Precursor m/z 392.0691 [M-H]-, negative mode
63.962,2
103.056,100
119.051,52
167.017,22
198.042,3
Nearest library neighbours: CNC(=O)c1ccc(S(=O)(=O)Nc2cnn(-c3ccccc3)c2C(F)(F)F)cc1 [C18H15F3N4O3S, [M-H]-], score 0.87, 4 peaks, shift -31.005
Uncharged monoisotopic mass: 393.0759
Which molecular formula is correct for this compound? C18H14F3N3O2S
Which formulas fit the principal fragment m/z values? 167.017 C8H7O2S-
Which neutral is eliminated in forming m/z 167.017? C10H6F3N3
What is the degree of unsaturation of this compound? 12
What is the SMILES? c1ccc(-n2ncc(NS(=O)(=O)c3ccc(C=C)cc3)c2C(F)(F)F)cc1
Instrument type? Bruker timsTOF Pro 2
Energy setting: 60 eV
Collision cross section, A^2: 186.7
